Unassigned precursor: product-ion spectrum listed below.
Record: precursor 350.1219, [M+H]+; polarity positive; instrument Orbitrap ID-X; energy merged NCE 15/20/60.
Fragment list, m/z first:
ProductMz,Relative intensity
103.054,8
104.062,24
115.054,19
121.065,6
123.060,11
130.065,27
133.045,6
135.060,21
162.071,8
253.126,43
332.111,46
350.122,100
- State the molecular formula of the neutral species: C18H20FNO3S
- Please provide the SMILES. CS(=O)(=O)c1ccc(C(O)CN2CCc3ccc(F)cc3C2)cc1
